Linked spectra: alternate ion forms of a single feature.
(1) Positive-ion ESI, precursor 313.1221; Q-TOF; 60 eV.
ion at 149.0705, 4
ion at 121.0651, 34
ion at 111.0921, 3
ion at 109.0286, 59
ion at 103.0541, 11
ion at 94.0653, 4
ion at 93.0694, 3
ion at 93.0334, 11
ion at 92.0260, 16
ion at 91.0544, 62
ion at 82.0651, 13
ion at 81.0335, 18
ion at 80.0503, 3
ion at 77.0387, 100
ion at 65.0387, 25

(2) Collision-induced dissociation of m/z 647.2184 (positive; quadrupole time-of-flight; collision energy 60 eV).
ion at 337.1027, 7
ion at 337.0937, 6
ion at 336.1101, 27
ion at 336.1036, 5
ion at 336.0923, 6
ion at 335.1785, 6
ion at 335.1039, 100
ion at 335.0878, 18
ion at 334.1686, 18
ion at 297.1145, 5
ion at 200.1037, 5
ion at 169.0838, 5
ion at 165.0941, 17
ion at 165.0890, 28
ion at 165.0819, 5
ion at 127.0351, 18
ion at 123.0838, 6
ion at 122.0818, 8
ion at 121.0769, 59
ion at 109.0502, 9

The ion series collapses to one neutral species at 312.1148 from 313.1221 as [M+H]+; 312.1146 from 647.2184 as [2M+Na]+.
{"formula": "C14H20N2O4S", "fragments": "from the [M+H]+ precursor, 121.0651 C8H9O+, 91.0544 C7H7+, 81.0335 C5H5O+, 77.0387 C6H5+, 65.0387 C5H5+", "smiles": "CCOc1ccc(S(=O)(=O)N2CCC(C(N)=O)CC2)cc1"}
